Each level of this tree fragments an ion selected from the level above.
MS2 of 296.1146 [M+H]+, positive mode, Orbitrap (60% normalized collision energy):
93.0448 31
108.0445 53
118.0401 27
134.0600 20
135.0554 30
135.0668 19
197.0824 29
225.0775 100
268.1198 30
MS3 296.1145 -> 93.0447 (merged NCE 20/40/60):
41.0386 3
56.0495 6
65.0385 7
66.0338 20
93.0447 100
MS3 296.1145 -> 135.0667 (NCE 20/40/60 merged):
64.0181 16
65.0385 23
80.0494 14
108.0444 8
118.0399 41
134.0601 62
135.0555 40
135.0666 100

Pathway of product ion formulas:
C15H14N5O2+ -(C10H9N3O2)-> C5H5N2+
C15H14N5O2+ -(C9H7NO2)-> C6H7N4+
Question: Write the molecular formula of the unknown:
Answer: C15H13N5O2
Question: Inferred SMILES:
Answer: CC1Oc2ccc(Nc3ncnc4[nH]ccc34)cc2NC1=O
Question: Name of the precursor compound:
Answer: 2-methyl-6-({7H-pyrrolo[2,3-d]pyrimidin-4-yl}amino)-3,4-dihydro-2H-1,4-benzoxazin-3-one
